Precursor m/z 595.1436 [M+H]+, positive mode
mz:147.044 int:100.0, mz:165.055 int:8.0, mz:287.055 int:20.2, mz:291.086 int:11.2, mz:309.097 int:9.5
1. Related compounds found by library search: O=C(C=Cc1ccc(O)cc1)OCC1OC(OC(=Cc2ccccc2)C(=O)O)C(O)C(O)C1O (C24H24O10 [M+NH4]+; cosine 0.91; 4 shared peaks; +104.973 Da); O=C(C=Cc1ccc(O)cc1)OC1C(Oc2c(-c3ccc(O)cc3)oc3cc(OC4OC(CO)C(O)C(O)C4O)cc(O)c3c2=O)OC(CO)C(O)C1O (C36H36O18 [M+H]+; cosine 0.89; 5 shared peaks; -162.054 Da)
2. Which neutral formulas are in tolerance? C27H21ClF6N6O (-1.1 ppm), C30H26O13 (-1.7 ppm), C22H29F6N2O6PS (-4.2 ppm); 475 CHNOPSFCl formulas within 5 ppm
3. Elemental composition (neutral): C30H26O13
4. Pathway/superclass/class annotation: Shikimates and Phenylpropanoids / Flavonoids
5. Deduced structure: O=C(C=Cc1ccc(O)cc1)OCC1OC(Oc2c(-c3ccc(O)cc3)oc3cc(O)cc(O)c3c2=O)C(O)C(O)C1O
6. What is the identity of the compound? Tiliroside
7. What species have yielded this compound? Quercus ilex, Phlomoides spectabilis and others
8. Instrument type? Orbitrap ID-X
9. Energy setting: NCE 20%
